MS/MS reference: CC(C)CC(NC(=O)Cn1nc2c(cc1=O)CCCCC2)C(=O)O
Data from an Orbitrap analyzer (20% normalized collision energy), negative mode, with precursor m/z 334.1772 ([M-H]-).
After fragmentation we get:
mz,intensity,formula
130.086,178,C6H12NO2-
141.102,39,
156.065,36,C7H10NO3-
334.176,999,C17H24N3O4-
